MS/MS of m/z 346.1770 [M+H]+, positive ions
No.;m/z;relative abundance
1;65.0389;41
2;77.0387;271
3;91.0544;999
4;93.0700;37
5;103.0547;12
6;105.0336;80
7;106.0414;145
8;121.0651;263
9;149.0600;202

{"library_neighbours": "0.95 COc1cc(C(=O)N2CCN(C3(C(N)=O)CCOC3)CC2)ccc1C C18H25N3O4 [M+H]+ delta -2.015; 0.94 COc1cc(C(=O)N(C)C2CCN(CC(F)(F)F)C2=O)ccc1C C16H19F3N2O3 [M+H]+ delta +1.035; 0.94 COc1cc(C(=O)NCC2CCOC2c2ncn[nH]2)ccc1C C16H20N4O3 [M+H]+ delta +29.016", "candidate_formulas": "C18H23N3O4 (+2.5 ppm), C12H25F2N3O6 (-4.1 ppm), C11H20FN9O3 (+7.0 ppm), C17H26F2NO2P (+8.1 ppm); 48 CHNOPSFCl formulas within 10 ppm", "formula": "C18H23N3O4", "groups": "amide; methoxy; benzene ring; morpholine", "smiles": "COc1cc(C(=O)N2CCOCC2c2noc(C(C)C)n2)ccc1C", "instrument": "Bruker timsTOF Pro 2", "collision_energy": "60 eV", "ccs": "184.5"}
